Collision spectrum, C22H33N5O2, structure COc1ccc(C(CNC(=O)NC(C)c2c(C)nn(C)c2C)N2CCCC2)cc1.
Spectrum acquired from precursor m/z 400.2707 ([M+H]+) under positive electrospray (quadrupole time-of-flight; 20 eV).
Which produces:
Ion at 111.092, int. 12 <C6H11N2+>
Ion at 137.108, int. 100 <C8H13N2+>
Ion at 150.092, int. 10 <C9H12NO+>
Ion at 193.098, int. 98 <C10H13N2O2+>
Ion at 219.113, int. 4 <C12H15N2O2+>
Ion at 221.165, int. 2 <C13H21N2O+>
Ion at 247.145, int. 3 <C14H19N2O2+>
Ion at 290.188, int. 4 <C16H24N3O2+>
Ion at 329.197, int. 18 <C18H25N4O2+>
Ion at 400.271, int. 53 <C22H34N5O2+>
